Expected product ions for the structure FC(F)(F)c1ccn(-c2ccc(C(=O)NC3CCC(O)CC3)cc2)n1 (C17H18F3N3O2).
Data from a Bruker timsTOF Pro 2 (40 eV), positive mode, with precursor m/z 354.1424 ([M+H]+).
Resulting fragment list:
Intense (> 30 %):
239.0434 [C11H6F3N2O+] 256.0702 [C11H9F3N3O+]
Moderate (5–30 %):
81.0704 [C6H9+] 193.0582 211.0488 [C10H6F3N2+] 213.0643 [C10H8F3N2+] 236.0641
Faint (≤ 5 %):
79.0547 [C6H7+] 191.0424
CCS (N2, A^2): 191.1
